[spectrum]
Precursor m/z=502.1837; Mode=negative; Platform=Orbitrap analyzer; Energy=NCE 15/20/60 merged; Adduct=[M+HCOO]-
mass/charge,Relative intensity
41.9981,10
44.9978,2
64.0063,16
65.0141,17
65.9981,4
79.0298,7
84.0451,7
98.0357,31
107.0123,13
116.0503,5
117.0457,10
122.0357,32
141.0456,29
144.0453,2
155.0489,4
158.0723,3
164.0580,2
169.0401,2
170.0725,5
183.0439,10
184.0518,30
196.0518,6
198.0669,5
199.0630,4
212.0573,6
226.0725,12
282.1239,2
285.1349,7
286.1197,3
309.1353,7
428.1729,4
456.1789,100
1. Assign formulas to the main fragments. 456.1789 C24H22N7O3-, 212.0573 C10H6N5O-, 141.0456 C9H5N2-, 84.0451 C4H6NO-, 41.9981 CNO-
2. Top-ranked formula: C24H23N7O3
3. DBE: 17
4. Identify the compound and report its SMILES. c1nc2c(nnn2-c2ccccc2)c(=O)n1CC(=O)NCc1ccccc1CN1CCCC1=O
